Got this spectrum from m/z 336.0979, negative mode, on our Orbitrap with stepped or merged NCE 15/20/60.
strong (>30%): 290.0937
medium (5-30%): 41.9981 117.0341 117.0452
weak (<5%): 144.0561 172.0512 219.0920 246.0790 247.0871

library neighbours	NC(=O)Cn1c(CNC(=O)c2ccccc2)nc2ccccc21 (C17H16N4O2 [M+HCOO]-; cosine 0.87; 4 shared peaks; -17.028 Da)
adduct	[M+HCOO]-
formula	C17H13N3O2
fragments	290.0937 C17H12N3O2-, 117.0452 C7H5N2-, 117.0341 C8H5O-, 41.9981 CNO-
neutral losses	CH2O2 (formic acid from the adduct) to 290.0937
smiles	O=C(NCc1nc2ccccc2[nH]1)c1coc2ccccc12
